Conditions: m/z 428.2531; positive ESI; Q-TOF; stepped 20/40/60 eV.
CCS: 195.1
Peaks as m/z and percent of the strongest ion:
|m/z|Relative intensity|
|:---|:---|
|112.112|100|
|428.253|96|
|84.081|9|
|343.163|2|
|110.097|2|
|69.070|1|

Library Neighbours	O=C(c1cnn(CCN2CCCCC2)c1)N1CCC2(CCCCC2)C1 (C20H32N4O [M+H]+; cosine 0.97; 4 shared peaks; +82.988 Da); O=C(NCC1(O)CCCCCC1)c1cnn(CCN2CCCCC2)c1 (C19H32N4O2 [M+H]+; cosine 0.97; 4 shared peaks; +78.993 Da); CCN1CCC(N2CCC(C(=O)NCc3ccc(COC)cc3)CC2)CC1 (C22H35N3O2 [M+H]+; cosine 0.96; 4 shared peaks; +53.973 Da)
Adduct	[M+H]+
Formula	C22H32F3N3O2
Fragments	112.112 C7H14N+, 84.081 C5H10N+
Diagnostic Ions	84.081 = tetrahydropyridinium (piperidine type)
Smiles	CCN1CCC(N2CCC(C(=O)NCCc3ccc(OC(F)(F)F)cc3)CC2)CC1
Name	1'-ethyl-N-{2-[4-(trifluoromethoxy)phenyl]ethyl}-[1,4'-bipiperidine]-4-carboxamide
